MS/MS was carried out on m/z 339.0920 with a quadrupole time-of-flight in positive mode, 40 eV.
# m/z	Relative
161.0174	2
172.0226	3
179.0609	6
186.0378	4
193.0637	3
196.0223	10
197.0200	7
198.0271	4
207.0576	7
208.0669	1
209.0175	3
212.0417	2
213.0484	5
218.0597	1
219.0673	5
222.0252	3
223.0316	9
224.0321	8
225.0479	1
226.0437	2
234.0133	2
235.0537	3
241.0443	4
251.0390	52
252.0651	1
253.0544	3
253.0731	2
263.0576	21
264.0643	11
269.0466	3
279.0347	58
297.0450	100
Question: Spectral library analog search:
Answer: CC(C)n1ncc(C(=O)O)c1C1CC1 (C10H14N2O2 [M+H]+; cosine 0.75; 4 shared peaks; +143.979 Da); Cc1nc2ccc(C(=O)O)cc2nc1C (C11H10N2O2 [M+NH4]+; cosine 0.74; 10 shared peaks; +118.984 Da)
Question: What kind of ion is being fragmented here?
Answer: [M+H]+
Question: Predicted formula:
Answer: C17H14N4O2S
Question: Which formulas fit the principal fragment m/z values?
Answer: 297.0450 C14H9N4O2S+, 279.0347 C14H7N4OS+, 251.0390 C13H7N4S+
Question: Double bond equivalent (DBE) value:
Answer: 13
Question: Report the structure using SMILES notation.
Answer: CC(C)n1ncc2c(C(=O)O)cc(C=Cc3cc(C#N)cs3)nc21
